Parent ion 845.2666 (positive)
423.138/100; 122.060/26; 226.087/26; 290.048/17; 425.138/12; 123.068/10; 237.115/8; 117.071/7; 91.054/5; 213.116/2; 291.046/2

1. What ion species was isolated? [2M+H]+
2. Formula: C23H22N2O4S
3. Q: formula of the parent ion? C46H45N4O8S2+
4. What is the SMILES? COc1ccc(NS(=O)(=O)c2ccc(C(=O)N3CC(c4ccccc4)C3)cc2)cc1
5. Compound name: N-(4-methoxyphenyl)-4-(3-phenylazetidine-1-carbonyl)benzene-1-sulfonamide
6. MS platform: Bruker timsTOF Pro 2
7. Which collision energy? 60 eV
8. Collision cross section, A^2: 284.9
